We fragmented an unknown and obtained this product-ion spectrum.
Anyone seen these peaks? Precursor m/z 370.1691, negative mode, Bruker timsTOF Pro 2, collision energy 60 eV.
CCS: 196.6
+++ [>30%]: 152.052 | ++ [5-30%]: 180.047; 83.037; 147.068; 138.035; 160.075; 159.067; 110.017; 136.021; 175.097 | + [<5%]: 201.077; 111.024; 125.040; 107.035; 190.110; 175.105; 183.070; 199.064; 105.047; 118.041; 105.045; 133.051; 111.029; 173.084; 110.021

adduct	[M-H]-
precursor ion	C19H21FN5O2-
formula	C19H22FN5O2
rdbe	11
smiles	COc1ccc(C(C)NC(=O)CCc2c(C)nc3ncnn3c2C)cc1F
